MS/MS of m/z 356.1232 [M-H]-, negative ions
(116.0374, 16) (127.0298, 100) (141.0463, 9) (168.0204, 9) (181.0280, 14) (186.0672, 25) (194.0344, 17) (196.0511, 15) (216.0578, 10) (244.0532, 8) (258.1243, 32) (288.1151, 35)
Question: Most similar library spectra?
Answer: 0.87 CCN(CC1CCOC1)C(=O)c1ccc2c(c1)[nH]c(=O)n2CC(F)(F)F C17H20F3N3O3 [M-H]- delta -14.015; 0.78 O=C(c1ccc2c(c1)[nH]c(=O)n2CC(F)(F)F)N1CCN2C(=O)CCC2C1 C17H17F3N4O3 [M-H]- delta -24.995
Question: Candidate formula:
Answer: C16H18F3N3O3
Question: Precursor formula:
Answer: C16H17F3N3O3-
Question: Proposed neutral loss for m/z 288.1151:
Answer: CH2F2O
Question: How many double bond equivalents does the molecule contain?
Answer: 8
Question: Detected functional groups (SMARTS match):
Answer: amide, benzene ring, imidazole, trifluoromethyl
Question: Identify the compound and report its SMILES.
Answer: CN(CC1CCCO1)C(=O)c1ccc2c(c1)[nH]c(=O)n2CC(F)(F)F
Question: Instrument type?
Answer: Bruker timsTOF Pro 2
Question: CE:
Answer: 60 eV
Question: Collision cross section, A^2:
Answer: 183.1
